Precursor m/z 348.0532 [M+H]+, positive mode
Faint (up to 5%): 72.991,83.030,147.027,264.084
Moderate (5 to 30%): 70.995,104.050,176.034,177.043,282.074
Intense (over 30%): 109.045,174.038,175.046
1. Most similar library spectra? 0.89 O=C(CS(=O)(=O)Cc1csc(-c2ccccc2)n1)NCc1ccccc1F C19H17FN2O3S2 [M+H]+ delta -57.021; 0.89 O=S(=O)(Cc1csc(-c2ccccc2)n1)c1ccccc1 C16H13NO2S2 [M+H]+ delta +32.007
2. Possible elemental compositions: C17H14FNO2S2 (+2.7 ppm), C12H15ClN3O5P (+6.2 ppm), C12H9N7O4S (+6.5 ppm), C12H12F3N5S2 (-7.8 ppm), C15H5F4N5O (+8.4 ppm); 105 CHNOPSFCl formulas within 10 ppm
3. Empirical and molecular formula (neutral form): C17H14FNO2S2
4. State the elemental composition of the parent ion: C17H15FNO2S2+
5. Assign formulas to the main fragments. 109.045 C7H6F+
6. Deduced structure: c1ccccc1-c1nc(CS(=O)(=O)Cc2ccccc2F)cs1
7. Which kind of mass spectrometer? Bruker timsTOF Pro 2
8. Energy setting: 40 eV
9. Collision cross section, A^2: 172.8
